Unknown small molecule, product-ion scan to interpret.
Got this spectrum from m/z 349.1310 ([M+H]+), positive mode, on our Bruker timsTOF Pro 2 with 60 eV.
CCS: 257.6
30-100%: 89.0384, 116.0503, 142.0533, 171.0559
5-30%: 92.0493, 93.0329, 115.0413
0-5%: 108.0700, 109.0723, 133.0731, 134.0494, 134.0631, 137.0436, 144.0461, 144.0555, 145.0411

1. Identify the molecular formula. C19H16N4O3
2. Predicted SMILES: c1(=O)ccn(-c2ccccc2)nc1C(=O)Nc1ccc(NC(C)=O)cc1
